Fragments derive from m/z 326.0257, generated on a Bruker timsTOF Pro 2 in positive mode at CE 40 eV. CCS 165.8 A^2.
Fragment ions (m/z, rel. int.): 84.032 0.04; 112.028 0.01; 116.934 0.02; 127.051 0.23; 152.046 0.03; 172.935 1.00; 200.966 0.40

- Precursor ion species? [M+H]+
- Deduce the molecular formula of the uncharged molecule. C11H12BrN5O2
- Proposed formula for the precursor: C11H13BrN5O2+
- Write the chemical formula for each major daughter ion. 200.966 C6H6BrN2O+, 172.935 C4H2BrN2O+, 152.046 C6H6N3O2+
- Interpret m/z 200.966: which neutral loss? C5H7N3O
- Double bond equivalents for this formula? 8
- Elucidated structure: CCn1ncc(Br)c1C(=O)Nc1ncncc1OC
